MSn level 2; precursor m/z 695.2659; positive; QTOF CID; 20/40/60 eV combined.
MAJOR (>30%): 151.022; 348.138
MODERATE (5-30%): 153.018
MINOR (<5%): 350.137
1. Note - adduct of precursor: [2M+H]+
2. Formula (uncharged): C17H21N3O3S
3. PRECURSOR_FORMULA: C34H43N6O6S2+
4. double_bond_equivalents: 9
5. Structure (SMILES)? CSc1ccc(C(=O)N2CCOCC2c2noc(C(C)C)n2)cc1
6. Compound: 4-[4-(methylsulfanyl)benzoyl]-3-[5-(propan-2-yl)-1,2,4-oxadiazol-3-yl]morpholine
